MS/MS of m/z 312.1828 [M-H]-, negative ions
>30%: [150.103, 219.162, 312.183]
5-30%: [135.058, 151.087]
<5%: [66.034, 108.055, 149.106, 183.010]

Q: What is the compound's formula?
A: C17H23N5O
Q: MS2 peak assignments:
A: 219.162 C12H19N4-; 151.087 C8H11N2O-; 150.103 C8H12N3-; 135.058 C7H7N2O-
Q: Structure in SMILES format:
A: Cc1cc(N2CCN(C(=O)c3ccc[nH]3)CC2)nc(C(C)C)n1
Q: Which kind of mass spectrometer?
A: Bruker timsTOF Pro 2
Q: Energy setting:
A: 20/40/60 eV combined
Q: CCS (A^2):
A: 189.1
